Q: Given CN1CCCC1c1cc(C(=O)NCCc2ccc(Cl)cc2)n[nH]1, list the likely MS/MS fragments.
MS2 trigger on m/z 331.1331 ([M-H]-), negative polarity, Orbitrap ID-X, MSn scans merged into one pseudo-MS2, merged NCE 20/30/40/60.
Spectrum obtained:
40.0191 (4)  41.9984 (79)  150.1036 (15)  193.1095 (100)  331.1331 (32)
